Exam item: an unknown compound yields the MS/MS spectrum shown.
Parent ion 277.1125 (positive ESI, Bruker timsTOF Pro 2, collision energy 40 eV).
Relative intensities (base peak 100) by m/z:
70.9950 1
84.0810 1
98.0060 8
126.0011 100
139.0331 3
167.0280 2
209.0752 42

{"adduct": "[M+H]+", "formula": "C13H16N4OS", "smiles": "Cc1ncsc1C(=O)N1CCCC1Cn1cccn1", "name": "4-methyl-5-{2-[(1H-pyrazol-1-yl)methyl]pyrrolidine-1-carbonyl}-1,3-thiazole"}
